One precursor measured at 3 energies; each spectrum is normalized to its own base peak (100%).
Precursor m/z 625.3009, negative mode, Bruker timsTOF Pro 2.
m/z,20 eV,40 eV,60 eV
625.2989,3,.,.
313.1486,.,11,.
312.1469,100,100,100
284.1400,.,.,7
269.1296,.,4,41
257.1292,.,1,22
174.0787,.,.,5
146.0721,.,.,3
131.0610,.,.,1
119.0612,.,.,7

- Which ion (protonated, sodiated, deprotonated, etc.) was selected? [2M-H]-
- Which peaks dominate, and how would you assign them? 312.1469 C16H18N5O2-
- Which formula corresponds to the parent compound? C16H19N5O2
- What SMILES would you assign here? C1CC2(CCO1)CC2C(=O)Nc1ccc(Cc2nnn[nH]2)cc1
